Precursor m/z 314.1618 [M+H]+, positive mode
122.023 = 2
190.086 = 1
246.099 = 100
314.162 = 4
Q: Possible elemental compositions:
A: C10H25Cl2N7 (-1.0 ppm), C13H20FN5O3 (-1.6 ppm), C16H19N5O2 (+2.1 ppm), C13H23ClF3N3 (+4.0 ppm); 13 CHNOPSFCl formulas within 5 ppm
Q: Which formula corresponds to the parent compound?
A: C16H19N5O2
Q: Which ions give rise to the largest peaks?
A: 246.099 C11H12N5O2+
Q: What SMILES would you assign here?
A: O=C(c1ccc(OC2CCCC2)nc1)N1CC(n2nccn2)C1
Q: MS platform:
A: Orbitrap ID-X
Q: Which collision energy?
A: NCE 15
